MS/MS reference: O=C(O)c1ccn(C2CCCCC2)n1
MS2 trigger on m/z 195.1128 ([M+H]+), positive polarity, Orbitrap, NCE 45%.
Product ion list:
95.0237,1.00[C4H3N2O+] 55.0540,0.99[C4H7+] 113.0343,0.47[C4H5N2O2+] 83.0852,0.29[C6H11+] 195.1127,0.02[C10H15N2O2+]
